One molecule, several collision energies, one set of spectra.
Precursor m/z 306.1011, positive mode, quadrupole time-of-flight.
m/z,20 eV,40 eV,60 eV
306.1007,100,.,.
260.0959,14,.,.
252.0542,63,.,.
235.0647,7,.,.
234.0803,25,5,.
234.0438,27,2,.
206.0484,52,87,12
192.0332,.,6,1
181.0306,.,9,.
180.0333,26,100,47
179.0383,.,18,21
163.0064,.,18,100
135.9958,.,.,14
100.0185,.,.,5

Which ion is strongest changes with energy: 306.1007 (C15H17ClN3O2+) at the low end, 163.0064 (C8H4ClN2+) at the high end.
Question: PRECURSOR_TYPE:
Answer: [M+H]+
Question: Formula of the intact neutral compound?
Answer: C15H16ClN3O2
Question: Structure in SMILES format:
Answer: CC(OCC1CC1)C(=O)Nc1ccc2cc(Cl)cnc2n1
